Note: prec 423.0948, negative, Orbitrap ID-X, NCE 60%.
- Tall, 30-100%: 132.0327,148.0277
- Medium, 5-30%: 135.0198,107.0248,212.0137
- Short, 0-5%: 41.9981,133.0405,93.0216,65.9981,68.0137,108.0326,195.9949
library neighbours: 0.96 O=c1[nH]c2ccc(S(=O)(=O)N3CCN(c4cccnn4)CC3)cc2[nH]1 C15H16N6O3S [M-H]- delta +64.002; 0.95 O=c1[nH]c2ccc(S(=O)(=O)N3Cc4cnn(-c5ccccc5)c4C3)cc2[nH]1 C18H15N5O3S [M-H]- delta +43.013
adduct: [M-H]-
neutral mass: 424.1017
formula: C18H18F2N4O4S
fragments: 212.0137 C7H6N3O3S-, 132.0327 C7H4N2O-, 41.9981 CNO-
rdbe: 11
smiles: O=c1[nH]c2ccc(S(=O)(=O)N3CCN(c4ccccc4OC(F)F)CC3)cc2[nH]1
